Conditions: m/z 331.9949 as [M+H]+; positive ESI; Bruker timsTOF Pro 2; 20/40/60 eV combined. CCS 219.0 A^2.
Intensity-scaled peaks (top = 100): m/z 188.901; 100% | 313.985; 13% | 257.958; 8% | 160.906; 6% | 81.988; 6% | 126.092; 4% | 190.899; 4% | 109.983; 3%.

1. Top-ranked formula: C12H14BrNO3S
2. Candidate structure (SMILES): CC(CN(C(=O)c1sccc1Br)C1CC1)C(=O)O
